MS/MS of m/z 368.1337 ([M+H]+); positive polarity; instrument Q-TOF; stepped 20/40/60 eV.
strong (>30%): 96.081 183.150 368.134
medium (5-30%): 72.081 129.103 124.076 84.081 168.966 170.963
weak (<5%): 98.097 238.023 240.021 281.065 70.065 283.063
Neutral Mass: 367.1259
Precursor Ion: C17H27BrN3O+
Fragments: 183.150 C10H19N2O+; 96.081 C6H10N+; 72.081 C4H10N+
Diagnostic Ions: 84.081 = tetrahydropyridinium (piperidine type)
Formula: C17H26BrN3O
Rdbe: 6
Groups: amide, secondary amine, tertiary amine, benzene ring, piperidine, aryl bromide
Smiles: CCCNC(=O)CN1CCC(NCc2ccccc2Br)CC1
